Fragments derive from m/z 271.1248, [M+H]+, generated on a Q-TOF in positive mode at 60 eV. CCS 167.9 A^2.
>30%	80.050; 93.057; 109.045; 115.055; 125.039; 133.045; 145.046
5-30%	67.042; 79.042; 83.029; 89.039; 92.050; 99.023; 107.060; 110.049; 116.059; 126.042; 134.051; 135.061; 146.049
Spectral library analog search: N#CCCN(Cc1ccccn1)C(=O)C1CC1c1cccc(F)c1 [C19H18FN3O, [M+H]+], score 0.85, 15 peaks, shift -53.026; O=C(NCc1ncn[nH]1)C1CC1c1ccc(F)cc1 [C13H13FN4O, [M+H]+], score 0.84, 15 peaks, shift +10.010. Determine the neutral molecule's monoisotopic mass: 270.1168. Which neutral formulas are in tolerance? C16H15FN2O (+2.5 ppm), C12H21ClF2O2 (-8.5 ppm), C13H19FN2OS (-10.0 ppm); 24 CHNOPSFCl formulas within 10 ppm. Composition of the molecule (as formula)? C16H15FN2O. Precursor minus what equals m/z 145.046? C6H10N2O. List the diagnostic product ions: 109.045 = fluorobenzyl. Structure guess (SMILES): O=C(NCc1ccncc1)C1CC1c1ccccc1F.
